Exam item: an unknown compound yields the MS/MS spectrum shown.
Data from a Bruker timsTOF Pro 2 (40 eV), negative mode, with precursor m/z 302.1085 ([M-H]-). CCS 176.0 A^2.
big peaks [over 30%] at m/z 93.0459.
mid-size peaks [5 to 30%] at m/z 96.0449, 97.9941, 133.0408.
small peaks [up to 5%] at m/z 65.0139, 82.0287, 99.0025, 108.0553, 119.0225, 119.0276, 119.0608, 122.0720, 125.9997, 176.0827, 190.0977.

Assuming [M-H]-, subtracting the adduct gives 302.1085 + 1.0073 = 303.1158 Da for the neutral.
Formula: C14H17N5OS, +1.3 ppm, RDBE 9 (one of 35 candidates at 10 ppm).
So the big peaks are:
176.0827 C9H10N3O-, loss of C5H6N2S
133.0408 C7H5N2O-, loss of C7H11N3S
97.9941 C3H2N2S-, loss of C11H14N3O
96.0449 C5H6NO-, loss of C9H10N4S
93.0459 C5H5N2-, loss of C9H11N3OS
Parts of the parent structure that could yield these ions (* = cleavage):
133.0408 *CC(=O)Nc1cccnc1
97.9941 *N(*)c1nccs1
93.0459 *Nc1cccnc1
Structure: O=C(CN1CCN(c2nccs2)CC1)Nc1cccnc1 (C14H17N5OS).
